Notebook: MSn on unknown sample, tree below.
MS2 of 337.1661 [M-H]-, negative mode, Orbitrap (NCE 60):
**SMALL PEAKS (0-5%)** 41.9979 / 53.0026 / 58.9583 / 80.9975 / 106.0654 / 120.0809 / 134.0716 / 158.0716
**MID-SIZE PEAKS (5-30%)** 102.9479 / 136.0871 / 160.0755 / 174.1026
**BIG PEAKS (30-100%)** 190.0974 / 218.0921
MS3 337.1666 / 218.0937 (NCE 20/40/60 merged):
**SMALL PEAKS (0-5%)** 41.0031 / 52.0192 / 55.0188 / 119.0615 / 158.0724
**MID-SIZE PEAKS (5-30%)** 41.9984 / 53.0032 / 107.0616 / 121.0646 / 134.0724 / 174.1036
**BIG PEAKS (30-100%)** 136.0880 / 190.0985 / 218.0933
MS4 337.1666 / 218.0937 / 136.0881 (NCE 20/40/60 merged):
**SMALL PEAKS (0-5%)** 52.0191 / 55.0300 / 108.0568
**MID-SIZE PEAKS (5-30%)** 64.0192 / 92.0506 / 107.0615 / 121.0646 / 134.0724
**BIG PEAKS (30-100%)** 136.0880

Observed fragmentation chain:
C19H21N4O2-, minus C8H9N gives C11H12N3O2-, minus C4H2O2 gives C7H10N3-
Q: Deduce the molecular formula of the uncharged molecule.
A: C19H22N4O2
Q: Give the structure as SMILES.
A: Cc1ccc(N2CC(C(=O)Nc3c4c(nn3C)CCC4)CC2=O)cc1
